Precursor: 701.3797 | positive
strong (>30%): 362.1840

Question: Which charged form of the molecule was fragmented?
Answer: [2M+Na]+
Question: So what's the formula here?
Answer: C20H25N3O2
Question: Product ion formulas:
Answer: 362.1840 C20H25N3NaO2+
Question: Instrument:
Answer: Bruker timsTOF Pro 2
Question: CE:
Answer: 20/40/60 eV combined
Question: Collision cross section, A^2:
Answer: 268.6
